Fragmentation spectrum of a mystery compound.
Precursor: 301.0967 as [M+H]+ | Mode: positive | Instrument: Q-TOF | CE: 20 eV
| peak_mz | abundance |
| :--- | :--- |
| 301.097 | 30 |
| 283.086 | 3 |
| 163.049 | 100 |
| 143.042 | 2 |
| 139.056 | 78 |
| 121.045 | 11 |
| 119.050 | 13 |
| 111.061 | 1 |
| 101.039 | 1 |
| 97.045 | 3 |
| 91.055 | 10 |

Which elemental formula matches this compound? C14H12F4N2O. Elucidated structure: OCC(Nc1ccc(C(F)(F)F)cn1)c1cccc(F)c1.
